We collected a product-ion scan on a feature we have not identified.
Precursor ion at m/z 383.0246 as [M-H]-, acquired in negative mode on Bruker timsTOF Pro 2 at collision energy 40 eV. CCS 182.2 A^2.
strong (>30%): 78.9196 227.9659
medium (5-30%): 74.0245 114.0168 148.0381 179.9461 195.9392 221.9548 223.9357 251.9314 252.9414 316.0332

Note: [M-H]- assumed; M = 383.0246 + 1.0073 = 384.0319 Da.
Allowing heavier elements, C15H17BrN2O5 fits at -0.5 ppm (RDBE 8).
Fragment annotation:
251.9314 C9H3BrNO3-, loss of C6H13NO2
227.9659 C8H7BrNO2-, loss of C7H9NO3
223.9357 C8H3BrNO2-, loss of C7H13NO3
221.9548 C9H5BrNO-, loss of C6H11NO4
195.9392 C7H3BrNO-, loss of C8H13NO4
179.9461 C7H3BrN-, loss of C8H13NO5
78.9196 Br-, loss of C15H16N2O5; bromide
Putative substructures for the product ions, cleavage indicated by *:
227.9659 *Nc1cc(Br)ccc1C(=O)OC
223.9357 *C(=O)Nc1cc(Br)ccc1C(*)=O
Matched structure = methyl 2-{2-[(1-acetylazetidin-3-yl)oxy]acetamido}-4-bromobenzoate, C15H17BrN2O5, COC(=O)c1ccc(Br)cc1NC(=O)COC1CN(C(C)=O)C1
